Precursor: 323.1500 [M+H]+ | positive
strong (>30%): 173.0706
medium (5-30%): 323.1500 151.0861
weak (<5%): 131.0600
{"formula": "C18H18N4O2", "fragments": "173.0706 C10H9N2O+, 151.0861 C8H11N2O+", "smiles": "COc1ccc(C=NNC(=O)CCc2nc3ccccc3[nH]2)cc1", "instrument": "Orbitrap ID-X", "collision_energy": "NCE 30"}
